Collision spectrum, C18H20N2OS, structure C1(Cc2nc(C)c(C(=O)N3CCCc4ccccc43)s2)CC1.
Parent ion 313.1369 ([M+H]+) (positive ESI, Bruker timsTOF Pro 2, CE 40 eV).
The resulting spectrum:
172.077	100
186.092	63
180.048	61	C9H10NOS+
152.054	43	C8H10NS+
133.089	42	C9H11N+
132.045	37	C8H6NO+
313.139	34	C18H21N2OS+
202.033	24	C11H8NOS+
132.082	23	C9H10N+
140.017	23	C6H6NOS+
202.069	18
99.027	15
230.065	13
144.081	13	C10H10N+
142.066	13	C10H8N+
160.077	12	C10H10NO+
112.023	10	C5H6NS+
285.107	9	C16H17N2OS+
152.018	9	C7H6NOS+
118.066	8	C8H8N+
CCS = 174.2
